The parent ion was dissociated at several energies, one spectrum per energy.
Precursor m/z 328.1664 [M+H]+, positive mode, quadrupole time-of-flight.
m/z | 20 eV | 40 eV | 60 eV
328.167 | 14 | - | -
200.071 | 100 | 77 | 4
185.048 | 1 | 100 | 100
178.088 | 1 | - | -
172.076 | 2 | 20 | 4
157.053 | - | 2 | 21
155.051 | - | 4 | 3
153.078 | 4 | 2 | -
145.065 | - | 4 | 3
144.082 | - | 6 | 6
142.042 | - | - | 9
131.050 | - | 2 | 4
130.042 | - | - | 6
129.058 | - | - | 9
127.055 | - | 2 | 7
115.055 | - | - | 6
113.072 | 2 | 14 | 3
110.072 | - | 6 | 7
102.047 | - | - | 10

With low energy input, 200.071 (C12H10NO2+) is the prominent product ion; with high energy input, 185.048 (C11H7NO2+) is.
Q: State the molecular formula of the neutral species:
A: C18H21N3O3
Q: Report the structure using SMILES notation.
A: COc1ccccc1-c1c[nH]cc1C(=O)N1CCN(C(C)=O)CC1
Q: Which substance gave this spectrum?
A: 1-{4-[4-(2-methoxyphenyl)-1H-pyrrole-3-carbonyl]piperazin-1-yl}ethan-1-one
